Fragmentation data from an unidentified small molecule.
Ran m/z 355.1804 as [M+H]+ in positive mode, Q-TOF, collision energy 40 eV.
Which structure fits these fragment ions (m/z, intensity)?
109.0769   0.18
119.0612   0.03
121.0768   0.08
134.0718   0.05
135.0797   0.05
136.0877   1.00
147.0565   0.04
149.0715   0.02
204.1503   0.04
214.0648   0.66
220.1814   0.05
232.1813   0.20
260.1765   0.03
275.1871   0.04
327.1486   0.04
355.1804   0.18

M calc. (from [M+H]+): 355.1804 - 1.0073 = 354.1731 Da
formula_candidates=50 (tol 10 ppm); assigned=C16H26N4O3S; error=+1.6 ppm; rdbe=6
Key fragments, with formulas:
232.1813 C14H22N3+, loss of C2H5NO3S
214.0648 C8H12N3O2S+, loss of C8H15NO
136.0877 C7H10N3+, loss of C9H17NO3S
121.0768 C7H9N2+, loss of C9H18N2O3S
109.0769 C6H9N2+, loss of C10H18N2O3S
The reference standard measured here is N-(3-cyclobutylpropyl)-5-methanesulfonyl-1-methyl-1H,4H,5H,6H,7H-pyrazolo[4,3-c]pyridine-4-carboxamide, C16H26N4O3S, Cn1ncc2c1CCN(S(C)(=O)=O)C2C(=O)NCCCC1CCC1.
